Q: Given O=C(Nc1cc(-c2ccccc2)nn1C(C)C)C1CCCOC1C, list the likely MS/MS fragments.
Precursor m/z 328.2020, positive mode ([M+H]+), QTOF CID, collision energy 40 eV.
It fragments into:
81.070 6 C6H9+
99.081 12 C6H11O+
109.065 2 C7H9O+
118.065 2
143.061 2 C9H7N2+
160.087 100 C9H10N3+
170.072 3 C10H8N3+
186.067 31 C10H8N3O+
186.103 3 C11H12N3+
196.087 4 C12H10N3+
202.134 3 C12H16N3+
224.119 14 C14H14N3+
240.114 3 C14H14N3O+
250.134 3 C16H16N3+
268.145 7 C16H18N3O+
286.156 2 C16H20N3O2+
Collision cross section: 184.6
